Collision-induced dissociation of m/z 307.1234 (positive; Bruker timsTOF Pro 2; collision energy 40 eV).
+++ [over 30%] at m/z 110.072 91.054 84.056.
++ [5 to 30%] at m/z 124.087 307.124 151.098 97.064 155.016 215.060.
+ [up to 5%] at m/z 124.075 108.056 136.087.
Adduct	[M+H]+
Formula	C14H18N4O2S
Smiles	Cc1ccc(S(=O)(=O)N2CCC(c3nncn3C)C2)cc1
